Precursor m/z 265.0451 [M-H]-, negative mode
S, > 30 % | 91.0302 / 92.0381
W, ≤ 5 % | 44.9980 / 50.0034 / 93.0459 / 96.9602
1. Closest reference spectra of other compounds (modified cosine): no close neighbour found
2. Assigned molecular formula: C12H11FN2O2S
3. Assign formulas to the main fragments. 92.0381 C5H4N2-, 91.0302 C5H3N2-
4. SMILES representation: O=S(=O)(Cc1ccc(F)cc1)Nc1cccnc1
5. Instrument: Orbitrap ID-X
6. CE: NCE 60
